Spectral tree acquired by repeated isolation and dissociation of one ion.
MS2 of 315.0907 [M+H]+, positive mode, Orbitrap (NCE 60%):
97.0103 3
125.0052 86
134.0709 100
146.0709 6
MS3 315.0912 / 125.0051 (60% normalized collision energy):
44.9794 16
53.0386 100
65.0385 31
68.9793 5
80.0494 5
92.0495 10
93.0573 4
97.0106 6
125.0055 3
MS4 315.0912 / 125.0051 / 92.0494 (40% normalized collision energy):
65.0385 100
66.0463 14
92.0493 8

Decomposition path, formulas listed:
C15H15N4O2S+, minus C9H10N4O gives C6H5OS+
Formula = C15H14N4O2S
Smiles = c1ccc2[nH]c(NC(=O)CNC(=O)c3sccc3C)nc2c1
Name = N-(1H-1,3-BENZODIAZOL-2-YL)-2-[(3-METHYLTHIOPHEN-2-YL)FORMAMIDO]ACETAMIDE
